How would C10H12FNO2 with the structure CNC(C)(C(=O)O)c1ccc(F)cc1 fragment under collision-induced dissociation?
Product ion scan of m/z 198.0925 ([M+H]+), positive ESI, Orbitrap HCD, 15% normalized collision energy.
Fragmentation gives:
167.050:100[C9H8FO2+] 121.045:22[C8H6F+] 198.093:11[C10H13FNO2+] 149.040:7[C9H6FO+] 139.055:4[C8H8FO+] 116.005:2
